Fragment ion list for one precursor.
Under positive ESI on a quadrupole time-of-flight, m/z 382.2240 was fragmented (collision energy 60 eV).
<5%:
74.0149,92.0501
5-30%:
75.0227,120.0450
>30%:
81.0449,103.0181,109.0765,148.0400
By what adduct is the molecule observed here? [M+H]+. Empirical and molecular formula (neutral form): C21H27N5O2. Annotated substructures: amide; secondary amine; benzene ring; piperidine; imidazole. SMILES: CCn1ccnc1CN(C(=O)c1ccc(C(N)=O)cc1)C1CC12CCNCC2.
